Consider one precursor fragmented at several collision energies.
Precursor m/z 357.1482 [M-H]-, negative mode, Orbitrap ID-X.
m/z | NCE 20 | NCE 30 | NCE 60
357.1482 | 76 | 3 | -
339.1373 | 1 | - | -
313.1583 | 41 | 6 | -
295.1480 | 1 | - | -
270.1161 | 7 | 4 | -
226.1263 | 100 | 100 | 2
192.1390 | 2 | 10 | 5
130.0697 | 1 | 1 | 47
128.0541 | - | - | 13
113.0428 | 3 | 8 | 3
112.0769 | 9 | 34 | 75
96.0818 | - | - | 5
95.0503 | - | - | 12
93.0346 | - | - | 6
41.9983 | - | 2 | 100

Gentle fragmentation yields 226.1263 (C12H20NOS-) as the main ion, while stronger fragmentation makes 41.9983 (CNO-) the main ion.
1. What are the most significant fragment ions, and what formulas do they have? 313.1583 C15H25N2O3S-; 226.1263 C12H20NOS-; 192.1390 C12H18NO-; 130.0697 C6H12NS-; 128.0541 C6H10NS-; 112.0769 C6H10NO-; 95.0503 C6H7O-; 41.9983 CNO-
2. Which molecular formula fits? C16H26N2O5S
3. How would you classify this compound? Organic acids and derivatives > Carboxylic acids and derivatives > Amino acids, peptides, and analogues
4. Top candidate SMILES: CC1(C)CC1C(=O)NC(=CCCCCSCC(N)C(=O)O)C(=O)O
5. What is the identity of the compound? Cilastatin
